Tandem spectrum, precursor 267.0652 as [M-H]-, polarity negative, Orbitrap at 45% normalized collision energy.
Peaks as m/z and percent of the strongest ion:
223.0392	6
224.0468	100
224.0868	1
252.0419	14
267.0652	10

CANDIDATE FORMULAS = C7H11F3N6S (+2.5 ppm), C16H12O4 (-4.0 ppm), C10H17ClO6 (+4.1 ppm), C5H13F4N4O2P (+4.7 ppm); 19 CHNOPSFCl formulas within 5 ppm
FORMULA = C16H12O4
PRECURSOR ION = C16H11O4-
CLASS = Anthracenes
NP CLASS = Polyketides; Polycyclic aromatic polyketides
SMILES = COc1c(C)c(O)cc2c1C(=O)c1ccccc1C2=O
NAME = Rubiadin 1-methyl ether
REPORTED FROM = Morinda lucida, Morinda citrifolia, Gynochthodes officinalis, Prismatomeris tetrandra and others
